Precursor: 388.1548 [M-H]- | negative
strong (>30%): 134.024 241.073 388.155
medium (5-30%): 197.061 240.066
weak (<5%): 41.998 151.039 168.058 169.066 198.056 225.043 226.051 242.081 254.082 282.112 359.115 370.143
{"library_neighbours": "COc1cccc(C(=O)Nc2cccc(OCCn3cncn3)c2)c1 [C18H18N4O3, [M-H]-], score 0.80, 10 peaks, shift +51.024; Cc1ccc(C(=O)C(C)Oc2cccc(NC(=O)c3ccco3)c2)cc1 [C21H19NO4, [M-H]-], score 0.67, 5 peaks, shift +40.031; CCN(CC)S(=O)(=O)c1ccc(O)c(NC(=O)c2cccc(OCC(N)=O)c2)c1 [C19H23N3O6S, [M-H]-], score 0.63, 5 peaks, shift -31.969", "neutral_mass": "389.1627", "candidate_formulas": "C16H27N3O6S (+0.1 ppm), C24H23NO4 (-1.6 ppm), C18H28ClNO6 (+4.0 ppm), C17H20F5N5 (-4.7 ppm); 49 CHNOPSFCl formulas within 5 ppm", "formula": "C24H23NO4", "precursor_ion": "C24H22NO4-", "fragments": "359.115 C22H17NO4-; 242.081 C14H12NO3-; 241.073 C14H11NO3-; 240.066 C14H10NO3-; 226.051 C13H8NO3-; 225.043 C13H7NO3-; 197.061 C13H9O2-; 134.024 C7H4NO2-", "diagnostic_ions": "41.998 = cyanate", "smiles": "c1ccc(OC(CC)C(=O)c2ccccc2)cc1NC(=O)c1cccc(OC)c1", "instrument": "Orbitrap ID-X", "collision_energy": "NCE 20/30/60 merged"}
